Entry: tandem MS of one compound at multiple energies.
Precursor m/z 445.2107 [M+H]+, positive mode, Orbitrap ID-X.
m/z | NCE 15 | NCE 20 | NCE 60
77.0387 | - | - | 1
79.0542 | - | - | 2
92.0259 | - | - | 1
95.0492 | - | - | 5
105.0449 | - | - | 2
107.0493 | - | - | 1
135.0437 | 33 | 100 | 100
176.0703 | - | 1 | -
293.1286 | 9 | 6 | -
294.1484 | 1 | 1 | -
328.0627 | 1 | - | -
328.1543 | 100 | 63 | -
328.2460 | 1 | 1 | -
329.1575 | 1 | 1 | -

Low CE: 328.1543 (C19H22NO4+) most intense. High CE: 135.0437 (C8H7O2+) most intense.
FRAGMENTS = 328.1543 C19H22NO4+; 135.0437 C8H7O2+
FORMULA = C27H28N2O4
SMILES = CCOc1ccc(C(CNC(=O)c2ccccc2OC)c2c[nH]c3ccccc23)cc1OC
